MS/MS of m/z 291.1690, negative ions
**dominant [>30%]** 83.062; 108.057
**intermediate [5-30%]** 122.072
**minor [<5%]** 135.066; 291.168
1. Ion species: [M-H]-
2. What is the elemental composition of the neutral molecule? C12H20N8O
3. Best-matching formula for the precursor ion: C12H19N8O-
4. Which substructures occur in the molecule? tertiary amine, morpholine
5. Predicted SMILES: CCCn1nnnc1CN1CCOC(c2nc(C)n[nH]2)C1
6. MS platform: Bruker timsTOF Pro 2
7. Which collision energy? 40 eV
8. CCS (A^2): 174.5
